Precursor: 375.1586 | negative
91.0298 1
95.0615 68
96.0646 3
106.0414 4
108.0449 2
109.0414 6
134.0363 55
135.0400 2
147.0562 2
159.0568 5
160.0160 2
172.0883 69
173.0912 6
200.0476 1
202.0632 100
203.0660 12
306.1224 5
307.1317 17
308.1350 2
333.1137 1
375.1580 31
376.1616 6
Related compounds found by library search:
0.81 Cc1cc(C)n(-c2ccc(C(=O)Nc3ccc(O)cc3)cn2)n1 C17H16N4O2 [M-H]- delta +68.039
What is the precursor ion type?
[M-H]-
Formula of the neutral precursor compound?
C20H20N6O2
The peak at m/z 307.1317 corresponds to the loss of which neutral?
C4H4O
Substructure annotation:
amide; pyridine; pyrazole
Assigned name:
N-(6-cyclopropaneamidopyridin-3-yl)-6-(3,5-dimethyl-1H-pyrazol-1-yl)pyridine-3-carboxamide
Inferred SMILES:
Cc1cc(C)n(-c2ccc(C(=O)Nc3ccc(NC(=O)C4CC4)nc3)cn2)n1
MS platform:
Bruker timsTOF Pro 2
Collision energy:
40 eV
CCS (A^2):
206.7
